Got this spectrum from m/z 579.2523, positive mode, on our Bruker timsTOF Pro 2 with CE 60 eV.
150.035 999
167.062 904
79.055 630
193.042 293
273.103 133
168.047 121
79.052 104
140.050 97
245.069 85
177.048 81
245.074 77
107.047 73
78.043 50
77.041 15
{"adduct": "[2M+H]+", "formula": "C15H16FN3O2", "rdbe": "9", "name": "rac-(1R,2R,4S,5S)-4-amino-N-[(5-fluoro-1,2-benzoxazol-3-yl)methyl]bicyclo[3.1.0]hexane-2-carboxamide", "smiles": "NC1CC(C(=O)NCc2noc3ccc(F)cc23)C2CC12"}
